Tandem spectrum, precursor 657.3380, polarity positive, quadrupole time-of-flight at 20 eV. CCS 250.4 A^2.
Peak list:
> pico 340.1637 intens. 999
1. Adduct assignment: [2M+Na]+
2. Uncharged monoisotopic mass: 317.1739
3. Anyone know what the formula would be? C17H23N3O3
4. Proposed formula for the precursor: C34H46N6NaO6+
5. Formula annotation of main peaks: 340.1637 C17H23N3NaO3+
